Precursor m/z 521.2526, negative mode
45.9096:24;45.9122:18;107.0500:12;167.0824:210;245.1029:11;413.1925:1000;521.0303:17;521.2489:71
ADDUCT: [M-H]-
CANDIDATE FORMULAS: C18H36FN10O5P (+1.3 ppm), C27H34N6O5 (+1.5 ppm), C25H39N4O6P (-1.6 ppm), C18H44FN6O4PS2 (+2.2 ppm); 136 CHNOPSFCl formulas within 5 ppm
FORMULA: C27H34N6O5
RDBE: 14
SMILES: COc1cc2nc(N3CCN(C(=O)OCc4ccccc4)C(C(=O)NC(C)(C)C)C3)nc(N)c2cc1OC
INSTRUMENT: Orbitrap ID-X
COLLISION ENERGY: NCE 20%
